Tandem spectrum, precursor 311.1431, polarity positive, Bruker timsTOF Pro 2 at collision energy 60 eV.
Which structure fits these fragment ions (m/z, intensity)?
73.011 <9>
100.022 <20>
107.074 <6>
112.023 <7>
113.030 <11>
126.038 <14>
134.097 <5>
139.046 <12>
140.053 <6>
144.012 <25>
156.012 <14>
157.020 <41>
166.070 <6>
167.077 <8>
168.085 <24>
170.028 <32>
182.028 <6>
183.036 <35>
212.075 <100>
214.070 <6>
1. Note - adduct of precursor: [M+H]+
2. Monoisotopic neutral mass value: 310.1351
3. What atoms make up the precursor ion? C15H23N2O3S+
4. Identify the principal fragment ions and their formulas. 212.075 C10H14NO2S+, 183.036 C8H9NO2S+, 170.028 C7H8NO2S+, 157.020 C6H7NO2S+, 144.012 C5H6NO2S+
5. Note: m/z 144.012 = C5H6NO2S+
6. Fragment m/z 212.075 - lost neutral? C5H9NO
7. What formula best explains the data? C15H22N2O3S
8. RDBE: 6
9. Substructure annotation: ester, amide, thiazole
10. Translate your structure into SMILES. Cc1nc(C2CCCC2)sc1C(=O)OCC(=O)NC(C)C
